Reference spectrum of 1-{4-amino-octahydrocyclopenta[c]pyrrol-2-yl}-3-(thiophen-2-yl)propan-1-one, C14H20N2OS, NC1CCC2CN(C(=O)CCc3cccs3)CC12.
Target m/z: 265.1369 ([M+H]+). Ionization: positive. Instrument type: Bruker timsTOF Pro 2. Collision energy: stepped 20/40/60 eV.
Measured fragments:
265.137;100.0
97.011;60.1
110.097;57.6
127.124;41.9
81.070;26.8
248.111;7.9
79.055;7.3
93.070;3.1
77.039;3.1
247.126;2.4
111.027;2.2
Collision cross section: 155.2
